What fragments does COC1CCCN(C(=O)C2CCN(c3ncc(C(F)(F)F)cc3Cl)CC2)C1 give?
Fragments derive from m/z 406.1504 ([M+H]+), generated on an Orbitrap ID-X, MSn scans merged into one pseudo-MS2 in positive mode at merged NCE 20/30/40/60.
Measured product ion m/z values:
# Product m/z	height	annotation
84.0808	0.153	C5H10N+
164.0318	0.102
179.9823	0.134	C6H2ClF3N+
181.9979	0.196	C6H4ClF3N+
197.9928	0.235
209.0089	1.000	C7H5ClF3N2+
235.0246	0.374	C9H7ClF3N2+
291.0509	0.362	C12H11ClF3N2O+
